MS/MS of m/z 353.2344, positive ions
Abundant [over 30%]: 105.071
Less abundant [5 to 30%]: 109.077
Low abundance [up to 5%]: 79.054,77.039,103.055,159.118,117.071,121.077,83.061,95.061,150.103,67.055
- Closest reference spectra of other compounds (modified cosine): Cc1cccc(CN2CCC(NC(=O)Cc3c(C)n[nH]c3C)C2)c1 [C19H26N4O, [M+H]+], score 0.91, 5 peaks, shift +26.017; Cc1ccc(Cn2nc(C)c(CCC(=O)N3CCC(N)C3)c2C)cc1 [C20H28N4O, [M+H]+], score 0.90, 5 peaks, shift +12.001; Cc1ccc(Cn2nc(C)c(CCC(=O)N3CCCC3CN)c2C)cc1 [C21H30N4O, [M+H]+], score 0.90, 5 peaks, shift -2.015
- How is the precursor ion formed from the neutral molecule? [M+H]+
- Formula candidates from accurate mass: C18H37FOS2 (+0.4 ppm), C21H28N4O (+2.3 ppm), C20H33ClN2O (-2.9 ppm), C13H32N6O3S (+4.2 ppm), C16H34FN2O3P (-5.6 ppm); 26 CHNOPSFCl formulas within 10 ppm
- Assigned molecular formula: C21H28N4O
- For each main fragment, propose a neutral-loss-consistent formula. 109.077 C6H9N2+, 105.071 C8H9+, 79.054 C6H7+
- Degree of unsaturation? 10
- Molecular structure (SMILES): Cc1ccccc1C1(C(=O)N2CC(N)C(c3cn(C)cn3)C2)CCCC1
- Instrument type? Bruker timsTOF Pro 2
- Which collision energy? 60 eV
- Collision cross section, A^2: 186.4
